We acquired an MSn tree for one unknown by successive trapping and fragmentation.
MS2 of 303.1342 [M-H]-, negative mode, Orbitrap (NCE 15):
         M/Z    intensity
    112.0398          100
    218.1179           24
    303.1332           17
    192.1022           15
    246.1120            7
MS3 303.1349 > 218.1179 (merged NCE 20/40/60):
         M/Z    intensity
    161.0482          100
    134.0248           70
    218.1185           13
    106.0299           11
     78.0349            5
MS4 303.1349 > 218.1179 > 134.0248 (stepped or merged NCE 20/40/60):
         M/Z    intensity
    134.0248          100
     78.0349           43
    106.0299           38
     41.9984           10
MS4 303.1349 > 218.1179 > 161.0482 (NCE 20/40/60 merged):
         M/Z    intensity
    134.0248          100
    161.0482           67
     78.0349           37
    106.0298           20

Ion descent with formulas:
C16H19N2O4- -(C3H3NO2)-> C13H16NO2- -(C6H12)-> C7H4NO2-
C16H19N2O4- -(C3H3NO2)-> C13H16NO2- -(C4H9)-> C9H7NO2-
What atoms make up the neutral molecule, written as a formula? C16H20N2O4. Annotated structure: CCCCOc1ccc(NC(=O)N2CC3CC2C(=O)O3)cc1.
